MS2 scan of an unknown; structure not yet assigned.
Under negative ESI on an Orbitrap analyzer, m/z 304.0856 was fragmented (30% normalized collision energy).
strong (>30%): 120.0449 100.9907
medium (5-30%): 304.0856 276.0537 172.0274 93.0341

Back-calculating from [M-H]-, 304.0856 + 1.0073 yields a neutral mass of 305.0929 Da.
The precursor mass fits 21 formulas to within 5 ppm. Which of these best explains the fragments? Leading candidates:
C14H16N3O3P -0.2 ppm, 100%
C15H16ClN3O2 -0.7 ppm, 100%
C12H19NO6S -1.4 ppm, 100%
C11H17FN3O4P -3.9 ppm, 100%
Tied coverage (C15H16ClN3O2 / C14H16N3O3P). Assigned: C15H16ClN3O2 | -0.7 ppm | RDBE 9
Working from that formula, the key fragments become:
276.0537 C13H11ClN3O2-, loss of ethylene (C2H4)
172.0274 C6H7ClN3O-, loss of C9H8O
120.0449 C7H6NO-, loss of C8H9ClN2O
100.9907 C3H2ClN2-, loss of C12H13NO2
93.0341 C6H5O-, loss of C9H10ClN3O
Observed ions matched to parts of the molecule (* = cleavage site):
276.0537 *Oc1ccccc1C(*)NC(=O)C(C)n1cc(Cl)cn1
172.0274 *NC(=O)C(C)n1cc(Cl)cn1
100.9907 *n1cc(Cl)cn1
93.0341 *Oc1ccccc1*
With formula C15H16ClN3O2, the structure that explains the spectrum is CC(C(=O)NC1CCOc2ccccc21)n1cc(Cl)cn1.
Why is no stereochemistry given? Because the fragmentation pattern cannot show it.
